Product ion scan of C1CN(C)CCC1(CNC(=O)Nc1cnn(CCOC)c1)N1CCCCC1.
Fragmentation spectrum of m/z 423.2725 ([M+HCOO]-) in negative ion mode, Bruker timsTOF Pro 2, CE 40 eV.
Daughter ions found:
m/z;rel. int. %;Ion
377.265;8;C19H33N6O2-
140.082;100;C6H10N3O-
108.055;3;C5H6N3-
81.045;4;C4H5N2-
81.032;19;
